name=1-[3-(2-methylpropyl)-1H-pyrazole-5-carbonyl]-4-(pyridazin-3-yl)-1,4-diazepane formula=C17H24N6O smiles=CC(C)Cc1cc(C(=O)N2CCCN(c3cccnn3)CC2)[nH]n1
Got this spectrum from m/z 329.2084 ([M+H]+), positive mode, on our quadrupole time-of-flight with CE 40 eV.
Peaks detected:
+++, > 30 %:
151.088 [C8H11N2O+], 136.088 [C7H10N3+], 179.130 [C9H15N4+]
++, 5–30 %:
208.145 [C11H18N3O+], 122.072 [C6H8N3+], 108.056 [C5H6N3+], 162.103 [C9H12N3+]
+, ≤ 5 %:
150.104 [C8H12N3+], 329.209 [C17H25N6O+], 134.072 [C7H8N3+]
CCS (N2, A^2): 178.8
